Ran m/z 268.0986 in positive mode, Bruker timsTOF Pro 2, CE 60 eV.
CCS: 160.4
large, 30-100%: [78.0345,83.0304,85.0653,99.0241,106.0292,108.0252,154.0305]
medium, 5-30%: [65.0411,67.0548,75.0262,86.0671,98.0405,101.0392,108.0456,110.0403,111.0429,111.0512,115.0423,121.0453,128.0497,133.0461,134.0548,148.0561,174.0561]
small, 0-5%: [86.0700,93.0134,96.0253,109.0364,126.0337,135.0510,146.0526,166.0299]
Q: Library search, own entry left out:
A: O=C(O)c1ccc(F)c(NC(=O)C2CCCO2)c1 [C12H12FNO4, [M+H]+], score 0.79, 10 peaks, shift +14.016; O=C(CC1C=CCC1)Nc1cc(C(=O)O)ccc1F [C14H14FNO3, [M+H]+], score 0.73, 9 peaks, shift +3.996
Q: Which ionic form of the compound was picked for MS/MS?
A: [M+H]+
Q: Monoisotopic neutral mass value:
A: 267.0907
Q: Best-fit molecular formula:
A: C13H14FNO4
Q: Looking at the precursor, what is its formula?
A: C13H15FNO4+
Q: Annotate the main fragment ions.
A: 154.0305 C7H5FNO2+; 106.0292 C6H4NO+; 85.0653 C5H9O+
Q: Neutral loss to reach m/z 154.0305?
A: C6H10O2
Q: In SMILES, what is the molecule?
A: O=C(O)c1ccc(F)c(NC(=O)C2CCCCO2)c1
Q: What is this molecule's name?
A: 4-fluoro-3-(oxane-2-amido)benzoic acid
